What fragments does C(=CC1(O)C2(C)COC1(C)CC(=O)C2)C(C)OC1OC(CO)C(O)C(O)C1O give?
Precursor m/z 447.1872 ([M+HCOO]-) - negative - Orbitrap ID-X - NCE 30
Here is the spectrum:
Abundant (over 30%): m/z 44.9978 / 71.0135 / 101.0241 / 139.0762 / 161.0452 / 168.0788 / 191.1072 / 221.1174 / 239.1279
Less abundant (5 to 30%): m/z 59.0135 / 89.0241 / 113.0242 / 119.0347 / 209.1176 / 371.1696 / 401.1801
